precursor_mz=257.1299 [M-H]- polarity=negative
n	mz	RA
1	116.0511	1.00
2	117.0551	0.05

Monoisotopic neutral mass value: 258.1368. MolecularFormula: C15H18N2O2. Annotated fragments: 116.0511 C8H6N-. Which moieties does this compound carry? amide, alcohol, benzene ring, indole. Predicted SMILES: O=C(NCCO)c1cc2ccccc2n1CC1CC1. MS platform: Bruker timsTOF Pro 2. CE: 40 eV. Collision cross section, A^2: 162.4.
